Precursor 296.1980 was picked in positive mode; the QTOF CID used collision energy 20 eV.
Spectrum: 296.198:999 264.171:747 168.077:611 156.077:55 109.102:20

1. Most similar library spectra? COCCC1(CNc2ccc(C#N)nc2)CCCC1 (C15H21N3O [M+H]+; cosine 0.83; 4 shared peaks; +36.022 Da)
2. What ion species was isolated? [M+H]+
3. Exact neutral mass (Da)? 295.1896
4. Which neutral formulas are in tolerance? C12H26FN3O4 (0.0 ppm), C15H25N3O3 (+3.8 ppm), C15H28ClF2N (+9.8 ppm); 15 CHNOPSFCl formulas within 10 ppm
5. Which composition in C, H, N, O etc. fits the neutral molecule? C15H25N3O3
6. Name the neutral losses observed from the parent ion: CH4O (methanol) to 264.171
7. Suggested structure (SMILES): COc1cc(OC)nc(NCCC2CCC(OC)CC2)n1
8. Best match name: 4,6-dimethoxy-N-[2-(4-methoxycyclohexyl)ethyl]pyrimidin-2-amine
